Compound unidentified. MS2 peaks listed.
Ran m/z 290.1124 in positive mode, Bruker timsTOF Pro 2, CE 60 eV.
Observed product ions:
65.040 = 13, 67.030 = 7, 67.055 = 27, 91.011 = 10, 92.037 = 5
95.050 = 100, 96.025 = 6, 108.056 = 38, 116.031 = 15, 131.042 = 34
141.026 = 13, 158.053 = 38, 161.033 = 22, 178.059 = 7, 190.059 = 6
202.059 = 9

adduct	[M+H]+
neutral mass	289.1038
precursor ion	C12H15F3N3O2+
fragments	161.033 C6H4F3N2+, 108.056 C5H6N3+, 67.055 C5H7+
formula	C12H14F3N3O2
rdbe	6
groups	carboxylic acid, aniline nitrogen, pyrimidine, trifluoromethyl
smiles	Cc1cc(C(F)(F)F)nc(NC2CCCC2C(=O)O)n1
name	rac-(1R,2S)-2-{[4-methyl-6-(trifluoromethyl)pyrimidin-2-yl]amino}cyclopentane-1-carboxylic acid
